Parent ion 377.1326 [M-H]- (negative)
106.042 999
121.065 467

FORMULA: C22H22N2O2S
SMILES: COc1cccc(CC(=O)NC2CCCc3nc(-c4ccccc4)sc32)c1
NAME: 2-(3-methoxyphenyl)-N-(2-phenyl-4,5,6,7-tetrahydro-1,3-benzothiazol-7-yl)acetamide
INSTRUMENT: Bruker timsTOF Pro 2
COLLISION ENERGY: 40 eV
CCS: 193.7
